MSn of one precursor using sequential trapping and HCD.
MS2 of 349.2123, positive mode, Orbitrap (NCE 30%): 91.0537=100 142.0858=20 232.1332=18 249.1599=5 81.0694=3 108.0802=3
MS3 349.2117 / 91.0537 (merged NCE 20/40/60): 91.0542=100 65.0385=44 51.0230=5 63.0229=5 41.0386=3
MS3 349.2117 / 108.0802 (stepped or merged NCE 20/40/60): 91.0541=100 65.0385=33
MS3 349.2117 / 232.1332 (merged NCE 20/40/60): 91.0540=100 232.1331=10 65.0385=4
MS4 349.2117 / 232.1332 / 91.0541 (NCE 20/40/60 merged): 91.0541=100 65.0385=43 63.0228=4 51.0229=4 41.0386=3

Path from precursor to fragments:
C19H29N2O4+, minus C12H22N2O4 gives C7H7+
C19H29N2O4+, minus C12H19NO4 gives C7H10N+
C19H29N2O4+, minus C5H11NO2 gives C14H18NO2+, minus C7H11NO2 gives C7H7+
ADDUCT	[M+H]+
FORMULA	C19H28N2O4
SMILES	C(OC(=O)NC1CCCC(NC(=O)OC(C)(C)C)C1)c1ccccc1
